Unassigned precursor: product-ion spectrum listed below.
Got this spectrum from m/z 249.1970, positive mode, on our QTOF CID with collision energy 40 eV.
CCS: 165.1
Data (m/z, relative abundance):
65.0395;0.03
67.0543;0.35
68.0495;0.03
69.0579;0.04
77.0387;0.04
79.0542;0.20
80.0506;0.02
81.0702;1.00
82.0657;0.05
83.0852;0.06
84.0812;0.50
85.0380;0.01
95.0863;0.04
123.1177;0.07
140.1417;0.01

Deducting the [M+H-H2O]+ adduct from the precursor gives 249.1970 + 17.0033 = 266.2003 Da.
Candidates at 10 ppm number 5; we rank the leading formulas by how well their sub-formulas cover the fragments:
C15H26N2O2 +3.2 ppm, 100%
C8H23FN8O +9.0 ppm, 85%
C12H27FN2O3 -1.1 ppm, 27%
m/z 123.1177 unexplained by C8H23FN8O; explained by C15H26N2O2 as C9H15+.
Since C15H26N2O2 explains more fragment intensity than any rival, it was chosen (+3.2 ppm, RDBE 4).
Candidate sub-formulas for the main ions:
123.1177 C9H15+, loss of C6H10N2O
84.0812 C5H10N+, loss of C10H15NO
83.0852 C6H11+, loss of C9H14N2O
82.0657 C5H8N+, loss of C10H17NO
81.0702 C6H9+, loss of C9H16N2O
79.0542 C6H7+, loss of C9H18N2O
67.0543 C5H7+, loss of C10H18N2O
Possible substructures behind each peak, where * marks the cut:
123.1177 *C1CC1C1CCCCC1
84.0812 *NCC(*)C1CC1
83.0852 *C1CCCCC1
82.0657 *NCC(*)C1CC1
Annotation: O=C(NCC(O)C1CC1)NC1CC1C1CCCCC1, C15H26N2O2
